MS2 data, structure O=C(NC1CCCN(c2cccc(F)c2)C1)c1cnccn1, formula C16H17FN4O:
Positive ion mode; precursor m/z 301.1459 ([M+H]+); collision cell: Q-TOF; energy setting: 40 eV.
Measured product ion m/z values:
mass_to_charge:79.0301 | intensity:0.03 / mass_to_charge:95.0300 | intensity:0.07 | annotation:C6H4F+ / mass_to_charge:122.0409 | intensity:0.24 | annotation:C7H5FN+ / mass_to_charge:124.0563 | intensity:0.12 | annotation:C7H7FN+ / mass_to_charge:136.0564 | intensity:0.15 | annotation:C8H7FN+ / mass_to_charge:148.0562 | intensity:0.10 | annotation:C9H7FN+ / mass_to_charge:150.0721 | intensity:0.42 | annotation:C9H9FN+ / mass_to_charge:162.0716 | intensity:0.03 | annotation:C10H9FN+ / mass_to_charge:163.0796 | intensity:0.03 | annotation:C10H10FN+ / mass_to_charge:176.0878 | intensity:0.29 | annotation:C11H11FN+ / mass_to_charge:178.1032 | intensity:1.00 | annotation:C11H13FN+ / mass_to_charge:190.0980 | intensity:0.03 | annotation:C10H12N3O+
